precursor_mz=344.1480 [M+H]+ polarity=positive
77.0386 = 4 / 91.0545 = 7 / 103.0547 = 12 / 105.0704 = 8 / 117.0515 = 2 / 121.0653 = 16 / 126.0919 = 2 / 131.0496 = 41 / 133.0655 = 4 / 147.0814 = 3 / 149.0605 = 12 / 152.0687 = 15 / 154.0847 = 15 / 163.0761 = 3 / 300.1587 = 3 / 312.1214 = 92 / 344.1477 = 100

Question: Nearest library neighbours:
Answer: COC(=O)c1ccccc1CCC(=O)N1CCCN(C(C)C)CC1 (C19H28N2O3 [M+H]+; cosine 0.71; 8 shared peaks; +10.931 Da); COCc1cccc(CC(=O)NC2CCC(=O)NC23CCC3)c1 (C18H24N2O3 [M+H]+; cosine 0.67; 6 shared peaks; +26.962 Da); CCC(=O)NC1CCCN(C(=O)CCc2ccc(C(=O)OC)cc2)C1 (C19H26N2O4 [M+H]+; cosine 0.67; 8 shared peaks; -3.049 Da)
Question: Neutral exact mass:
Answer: 343.1395
Question: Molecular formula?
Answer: C17H20F3NO3
Question: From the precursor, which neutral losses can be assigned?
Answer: CH4O (methanol) to 312.1214
Question: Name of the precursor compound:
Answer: methyl 4-{3-oxo-3-[3-(trifluoromethyl)piperidin-1-yl]propyl}benzoate
Question: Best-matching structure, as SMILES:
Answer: COC(=O)c1ccc(CCC(=O)N2CCCC(C(F)(F)F)C2)cc1
Question: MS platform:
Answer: Bruker timsTOF Pro 2
Question: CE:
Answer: stepped 20/40/60 eV
Question: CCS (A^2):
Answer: 178.1
